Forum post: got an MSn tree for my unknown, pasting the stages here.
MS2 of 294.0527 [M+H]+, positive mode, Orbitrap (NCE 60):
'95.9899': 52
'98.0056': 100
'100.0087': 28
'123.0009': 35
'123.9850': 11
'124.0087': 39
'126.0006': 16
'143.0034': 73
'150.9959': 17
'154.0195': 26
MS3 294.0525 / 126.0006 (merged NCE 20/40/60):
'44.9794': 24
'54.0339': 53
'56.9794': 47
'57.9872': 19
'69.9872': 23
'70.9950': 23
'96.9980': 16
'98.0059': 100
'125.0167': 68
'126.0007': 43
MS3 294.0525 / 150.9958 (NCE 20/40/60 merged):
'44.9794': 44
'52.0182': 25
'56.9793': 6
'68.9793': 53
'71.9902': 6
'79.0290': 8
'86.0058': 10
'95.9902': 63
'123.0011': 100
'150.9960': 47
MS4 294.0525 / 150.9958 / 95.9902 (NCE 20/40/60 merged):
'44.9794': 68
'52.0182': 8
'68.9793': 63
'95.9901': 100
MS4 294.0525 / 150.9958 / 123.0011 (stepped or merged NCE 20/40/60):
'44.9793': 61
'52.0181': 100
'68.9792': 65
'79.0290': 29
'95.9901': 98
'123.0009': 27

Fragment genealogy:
C10H11F3N3O2S+, minus C4H8F3NO gives C6H3N2OS+, minus C2HNO gives C4H2NS+
C10H11F3N3O2S+, minus C4H8F3NO gives C6H3N2OS+, minus CO gives C5H3N2S+
Formula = C10H10F3N3O2S
Smiles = CC(O)(CNC(=O)c1csc2cncn12)C(F)(F)F
